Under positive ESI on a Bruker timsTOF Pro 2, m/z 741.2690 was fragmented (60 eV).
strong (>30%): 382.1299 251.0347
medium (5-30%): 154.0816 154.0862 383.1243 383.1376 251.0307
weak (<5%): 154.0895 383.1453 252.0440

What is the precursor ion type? [2M+Na]+
Elemental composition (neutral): C17H18FN5O3
Which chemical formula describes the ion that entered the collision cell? C34H36F2N10NaO6+
Proposed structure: COCC1CN(C(=O)Nc2ccn(-c3cccc(F)c3C#N)n2)CCO1
